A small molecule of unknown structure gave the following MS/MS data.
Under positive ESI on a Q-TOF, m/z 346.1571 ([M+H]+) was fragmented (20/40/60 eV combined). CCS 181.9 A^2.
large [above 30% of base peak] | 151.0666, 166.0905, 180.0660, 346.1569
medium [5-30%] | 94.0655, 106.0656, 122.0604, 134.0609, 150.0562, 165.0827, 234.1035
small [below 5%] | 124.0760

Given [M+H]+, one obtains M = 346.1571 - 1.0073 = 345.1498 Da.
59 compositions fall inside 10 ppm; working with C18H20FN3O3 (+2.8 ppm; RDBE 10).
Assigned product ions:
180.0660 C9H10NO3+, loss of C9H11FN2
166.0905 C9H11FN2+, loss of C9H10NO3
165.0827 C9H10FN2+, loss of C9H11NO3
151.0666 C8H8FN2+, loss of C10H13NO3
94.0655 C6H8N+, loss of C12H13FN2O3
Fragment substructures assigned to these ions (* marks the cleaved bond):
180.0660 *C(=O)c1coc(C2CCOCC2)n1
166.0905 *N1CCN(C)c2ccc(F)cc21
165.0827 *N1CCN(C)c2ccc(F)cc21
151.0666 *N1CCN(*)c2cc(F)ccc21
With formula C18H20FN3O3, the structure that explains the spectrum is CN1CCN(C(=O)c2coc(C3CCOCC3)n2)c2cc(F)ccc21.
